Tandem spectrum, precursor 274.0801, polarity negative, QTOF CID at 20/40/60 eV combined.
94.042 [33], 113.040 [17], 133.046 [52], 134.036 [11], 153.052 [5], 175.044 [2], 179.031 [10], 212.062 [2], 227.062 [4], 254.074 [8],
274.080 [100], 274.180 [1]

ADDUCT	[M-H]-
FORMULA	C14H11F2N3O
FRAGMENTS	254.074 C14H9FN3O-; 227.062 C13H8FN2O-; 179.031 C10H5F2O-; 153.052 C9H7F2-; 134.036 C6H4N3O-; 133.046 C9H6F-; 113.040 C9H5-
RDBE	10
SMILES	O=C(Nc1cnccn1)C1CC1c1ccc(F)cc1F
